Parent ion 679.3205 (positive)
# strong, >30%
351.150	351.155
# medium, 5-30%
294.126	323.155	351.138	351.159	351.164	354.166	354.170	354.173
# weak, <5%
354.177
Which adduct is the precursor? [2M+Na]+
Formula: C16H20N6O2
Unsaturation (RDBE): 10
Which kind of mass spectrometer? Bruker timsTOF Pro 2
CE: 40 eV
CCS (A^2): 252.8
